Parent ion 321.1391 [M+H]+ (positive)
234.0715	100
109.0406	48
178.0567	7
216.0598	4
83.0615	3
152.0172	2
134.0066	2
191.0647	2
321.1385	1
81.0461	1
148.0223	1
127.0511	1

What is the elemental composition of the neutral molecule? C15H20N4O2S
Putative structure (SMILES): Cn1ccnc1C(=O)NCC(c1cccs1)N1CCOCC1
Instrument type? Bruker timsTOF Pro 2
Energy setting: stepped 20/40/60 eV
